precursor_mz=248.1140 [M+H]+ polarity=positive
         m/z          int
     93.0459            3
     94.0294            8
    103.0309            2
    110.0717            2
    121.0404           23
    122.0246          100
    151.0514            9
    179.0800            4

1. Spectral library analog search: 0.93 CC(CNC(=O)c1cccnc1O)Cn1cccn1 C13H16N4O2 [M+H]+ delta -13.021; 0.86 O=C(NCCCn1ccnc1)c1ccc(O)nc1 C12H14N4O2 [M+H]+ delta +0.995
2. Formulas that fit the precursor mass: C11H13N5O2 (-0.8 ppm), C6H13F4N5O (+4.5 ppm), C9H18N3O3P (-7.5 ppm), C10H18ClN3O2 (-8.2 ppm), C9H12F3N5 (+9.1 ppm); 11 CHNOPSFCl formulas within 10 ppm
3. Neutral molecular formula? C11H13N5O2
4. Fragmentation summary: 179.0800 C9H11N2O2+; 151.0514 C7H7N2O2+; 122.0246 C6H4NO2+; 121.0404 C6H5N2O+; 94.0294 C5H4NO+
5. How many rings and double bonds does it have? 8
6. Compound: 2-hydroxy-N-[3-(1H-1,2,4-triazol-1-yl)propyl]pyridine-3-carboxamide
7. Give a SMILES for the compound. O=C(NCCCn1cncn1)c1cccnc1O
8. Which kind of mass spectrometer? Bruker timsTOF Pro 2
9. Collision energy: 40 eV
10. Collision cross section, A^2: 154.8
